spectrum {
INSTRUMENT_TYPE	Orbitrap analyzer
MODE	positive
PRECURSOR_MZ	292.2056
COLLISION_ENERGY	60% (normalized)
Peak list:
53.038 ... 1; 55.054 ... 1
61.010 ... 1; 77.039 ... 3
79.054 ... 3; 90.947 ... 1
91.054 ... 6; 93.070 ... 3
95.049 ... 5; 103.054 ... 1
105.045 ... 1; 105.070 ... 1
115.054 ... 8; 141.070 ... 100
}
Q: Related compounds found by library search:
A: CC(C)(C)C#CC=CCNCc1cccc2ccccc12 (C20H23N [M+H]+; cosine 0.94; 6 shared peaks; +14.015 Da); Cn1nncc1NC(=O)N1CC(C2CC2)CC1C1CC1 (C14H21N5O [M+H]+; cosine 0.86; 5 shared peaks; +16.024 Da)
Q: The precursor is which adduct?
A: [M+H]+
Q: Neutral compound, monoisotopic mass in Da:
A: 291.1987
Q: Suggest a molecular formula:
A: C21H25N
Q: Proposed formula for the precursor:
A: C21H26N+
Q: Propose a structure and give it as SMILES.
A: CN(CC=CC#CC(C)(C)C)Cc1cccc2ccccc12
Q: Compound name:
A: terbinafine
